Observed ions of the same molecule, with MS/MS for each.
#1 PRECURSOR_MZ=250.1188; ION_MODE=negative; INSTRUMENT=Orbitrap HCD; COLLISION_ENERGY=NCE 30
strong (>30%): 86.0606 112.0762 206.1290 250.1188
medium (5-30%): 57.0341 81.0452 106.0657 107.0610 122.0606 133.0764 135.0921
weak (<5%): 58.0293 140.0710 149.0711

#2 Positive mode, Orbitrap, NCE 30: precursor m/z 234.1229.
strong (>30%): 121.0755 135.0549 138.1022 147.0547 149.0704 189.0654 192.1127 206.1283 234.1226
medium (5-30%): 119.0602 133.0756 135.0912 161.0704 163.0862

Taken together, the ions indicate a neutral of 251.1261 from 250.1188 as [M-H]-; 251.1262 from 234.1229 as [M+H-H2O]+.
Formula	C12H17N3O3
Fragments	from the [M+H-H2O]+ precursor, 206.1283 C11H16N3O+, 192.1127 C10H14N3O+, 189.0654 C10H9N2O2+, 149.0704 C8H9N2O+, 121.0755 C7H9N2+
Smiles	C(C)N1C(=O)CCC(C(=O)O)C1c1cnn(C)c1
